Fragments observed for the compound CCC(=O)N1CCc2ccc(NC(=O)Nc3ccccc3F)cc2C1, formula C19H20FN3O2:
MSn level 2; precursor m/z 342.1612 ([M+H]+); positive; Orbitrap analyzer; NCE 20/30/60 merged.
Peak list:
>30%	231.1129 [C13H15N2O2+],120.0805 [C8H10N+],342.1603 [C19H21FN3O2+],112.0555 [C6H7FN+]
5-30%	146.0598 [C9H8NO+],175.0866 [C10H11N2O+],286.1353 [C16H17FN3O+],257.1084 [C15H14FN2O+],57.0332 [C3H5O+],92.0491 [C6H6N+],132.0805 [C9H10N+]
<5%	147.0914 [C9H11N2+],148.0756 [C9H10NO+],158.0598 [C10H8NO+]
